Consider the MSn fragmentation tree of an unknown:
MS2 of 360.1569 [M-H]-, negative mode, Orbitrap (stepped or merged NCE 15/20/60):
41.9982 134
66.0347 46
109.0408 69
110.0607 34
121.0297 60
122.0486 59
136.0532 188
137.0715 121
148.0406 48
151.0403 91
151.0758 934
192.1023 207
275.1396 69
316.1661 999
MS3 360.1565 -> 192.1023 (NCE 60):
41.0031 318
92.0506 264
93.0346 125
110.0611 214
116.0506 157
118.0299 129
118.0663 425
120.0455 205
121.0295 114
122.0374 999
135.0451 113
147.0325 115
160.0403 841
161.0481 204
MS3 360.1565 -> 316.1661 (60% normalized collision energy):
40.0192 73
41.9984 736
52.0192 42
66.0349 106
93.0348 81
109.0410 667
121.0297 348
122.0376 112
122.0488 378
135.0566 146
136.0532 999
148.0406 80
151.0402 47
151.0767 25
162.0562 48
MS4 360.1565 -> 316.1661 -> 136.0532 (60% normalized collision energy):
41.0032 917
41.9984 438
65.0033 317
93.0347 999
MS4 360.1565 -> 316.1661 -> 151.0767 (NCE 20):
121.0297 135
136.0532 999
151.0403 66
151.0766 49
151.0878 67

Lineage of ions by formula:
C18H22N3O5- -(C7H8N2O3)-> C11H14NO2-
C18H22N3O5- -(CO2)-> C17H22N3O3- -(C9H14N3O)-> C8H8O2-
C18H22N3O5- -(CO2)-> C17H22N3O3- -(C8H11N3O)-> C9H11O2-
Assigned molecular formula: C18H23N3O5. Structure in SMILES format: COc1cc(OC)cc(C(C(=O)O)N2CCCC(c3nc(C)no3)C2)c1.
